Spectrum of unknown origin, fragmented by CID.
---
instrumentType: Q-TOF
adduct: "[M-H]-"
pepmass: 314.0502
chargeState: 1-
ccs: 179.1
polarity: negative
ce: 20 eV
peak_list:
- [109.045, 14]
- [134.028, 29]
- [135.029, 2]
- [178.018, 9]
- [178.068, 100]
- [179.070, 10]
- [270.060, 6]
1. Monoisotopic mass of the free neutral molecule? 315.0577
2. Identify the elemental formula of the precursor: C13H13FNO5S-
3. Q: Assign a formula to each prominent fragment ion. 178.068 C10H9FNO-; 134.028 C4H8NO2S-; 109.045 C7H6F-
4. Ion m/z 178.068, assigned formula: C10H9FNO-
5. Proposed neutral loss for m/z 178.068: C3H4O4S
6. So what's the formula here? C13H14FNO5S
7. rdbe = 7
8. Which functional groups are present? carboxylic acid; amide; benzene ring; aryl fluoride
9. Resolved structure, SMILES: O=C(O)C1CS(=O)(=O)CCN1C(=O)Cc1ccc(F)cc1
